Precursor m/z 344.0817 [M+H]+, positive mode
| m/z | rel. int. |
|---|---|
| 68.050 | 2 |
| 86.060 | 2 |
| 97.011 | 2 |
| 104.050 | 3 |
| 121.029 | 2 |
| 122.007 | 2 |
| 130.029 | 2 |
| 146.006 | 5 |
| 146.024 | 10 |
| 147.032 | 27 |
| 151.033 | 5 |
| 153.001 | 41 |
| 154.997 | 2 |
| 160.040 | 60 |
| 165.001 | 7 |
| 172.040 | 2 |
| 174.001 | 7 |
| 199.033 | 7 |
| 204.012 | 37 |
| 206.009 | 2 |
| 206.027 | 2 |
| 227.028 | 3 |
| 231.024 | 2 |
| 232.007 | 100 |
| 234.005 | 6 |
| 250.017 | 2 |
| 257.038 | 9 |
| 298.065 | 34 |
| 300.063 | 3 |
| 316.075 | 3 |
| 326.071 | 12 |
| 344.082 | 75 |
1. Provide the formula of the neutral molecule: C15H13N5O3S
2. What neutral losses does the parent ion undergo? H2O (water) to 326.071
3. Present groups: amide; benzene ring; thiazole
4. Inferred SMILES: Cc1c(NC(=O)c2csc(-c3ccc4c(c3)OCO4)n2)nnn1C
5. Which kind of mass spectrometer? Bruker timsTOF Pro 2
6. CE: 20/40/60 eV combined
7. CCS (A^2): 180.2
